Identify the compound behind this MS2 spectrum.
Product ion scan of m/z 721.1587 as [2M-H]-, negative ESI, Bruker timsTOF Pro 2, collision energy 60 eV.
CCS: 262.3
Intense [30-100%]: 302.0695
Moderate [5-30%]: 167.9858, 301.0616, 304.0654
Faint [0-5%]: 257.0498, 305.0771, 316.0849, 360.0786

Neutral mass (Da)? 361.0829
Precursor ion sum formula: C34H31Cl2N6O8-
Interpreted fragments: 302.0695 C15H13ClN3O2-, 167.9858 C7H3ClNO2-
Based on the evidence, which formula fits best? C17H16ClN3O4
Compound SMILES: O=C(O)COc1ccc(NC(=O)C2CCc3ncncc3C2)cc1Cl
